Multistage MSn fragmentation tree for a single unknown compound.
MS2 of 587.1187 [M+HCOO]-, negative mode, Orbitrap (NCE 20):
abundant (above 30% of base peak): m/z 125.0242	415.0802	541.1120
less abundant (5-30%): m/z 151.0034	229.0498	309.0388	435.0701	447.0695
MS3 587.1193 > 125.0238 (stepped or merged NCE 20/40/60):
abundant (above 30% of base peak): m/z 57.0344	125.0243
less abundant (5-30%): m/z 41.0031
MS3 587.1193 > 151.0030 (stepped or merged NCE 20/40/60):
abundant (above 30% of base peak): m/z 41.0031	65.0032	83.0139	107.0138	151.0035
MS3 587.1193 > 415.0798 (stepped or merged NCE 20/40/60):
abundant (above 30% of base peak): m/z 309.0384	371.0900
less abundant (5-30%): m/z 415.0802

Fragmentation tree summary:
C31H23O12- -(C25H18O9)-> C6H5O3-
C31H23O12- -(C24H20O8)-> C7H3O4-
C31H23O12- -(C7H8O5)-> C24H15O7-
{"formula": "C30H22O10", "np_class": "Shikimates and Phenylpropanoids; Flavonoids; Flavanones", "smiles": "O=C1c2c(O)cc(O)cc2OC(c2ccc(O)cc2)C1C1C(=O)c2c(O)cc(O)cc2OC1c1ccc(O)cc1", "name": "Chamaejasmine"}
